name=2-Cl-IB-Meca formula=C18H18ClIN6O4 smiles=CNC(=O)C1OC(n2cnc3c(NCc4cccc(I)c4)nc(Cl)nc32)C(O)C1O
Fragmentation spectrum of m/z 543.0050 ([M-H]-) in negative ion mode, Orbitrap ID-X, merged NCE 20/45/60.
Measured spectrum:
big peaks, >30%: m/z 126.9044 [I-] 131.0231 [C5HN5-] 543.0031 [C18H17ClIN6O4-]
mid-size peaks, 5-30%: m/z 132.0310 [C5H2N5-] 291.0832 [C11H11N6O4-] 347.9735 383.9500
small peaks, <5%: m/z 66.0094 166.9998 [C5H2ClN5-] 266.9414 320.9628
